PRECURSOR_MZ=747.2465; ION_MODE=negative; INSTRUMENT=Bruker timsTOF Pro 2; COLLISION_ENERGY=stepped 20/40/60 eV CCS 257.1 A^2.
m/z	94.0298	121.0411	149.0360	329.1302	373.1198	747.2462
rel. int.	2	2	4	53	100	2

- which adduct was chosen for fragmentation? [2M-H]-
- Composition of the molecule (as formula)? C22H18N2O4
- Precursor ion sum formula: C44H35N4O8-
- Fragment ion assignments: 373.1198 C22H17N2O4-, 329.1302 C21H17N2O2-, 149.0360 C7H5N2O2-
- Functional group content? lactone, amide, benzene ring, pyridine
- Structure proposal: O=C(NCc1cccc(=O)[nH]1)c1ccc2c(c1)CC(c1ccccc1)OC2=O
- What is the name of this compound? 1-oxo-N-[(6-oxo-1,6-dihydropyridin-2-yl)methyl]-3-phenyl-3,4-dihydro-1H-2-benzopyran-6-carboxamide
